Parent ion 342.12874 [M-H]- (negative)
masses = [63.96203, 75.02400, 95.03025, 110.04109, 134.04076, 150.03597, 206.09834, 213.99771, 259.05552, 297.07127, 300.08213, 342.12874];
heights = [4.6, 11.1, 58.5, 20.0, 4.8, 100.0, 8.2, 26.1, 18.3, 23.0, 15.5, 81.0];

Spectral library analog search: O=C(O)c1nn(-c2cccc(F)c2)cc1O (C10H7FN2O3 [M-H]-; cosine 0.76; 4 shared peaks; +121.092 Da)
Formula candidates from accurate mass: C13H24F3N3S2 (-1.0 ppm), C9H23FN7O2PS (+1.3 ppm), C15H22FN3O3S (-1.7 ppm); 27 CHNOPSFCl formulas within 5 ppm
Which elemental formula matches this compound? C15H22FN3O3S
Key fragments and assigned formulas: 213.99771 C8H5FNO3S-; 150.03597 C8H5FNO-; 95.03025 C6H4F-
Propose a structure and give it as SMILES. CC1CC(NS(=O)(=O)c2cc(F)ccc2NCC(=O)N(C)C)C1
Instrument: Orbitrap ID-X, MSn scans merged into one pseudo-MS2
CE: stepped or merged NCE 20/30/40/60
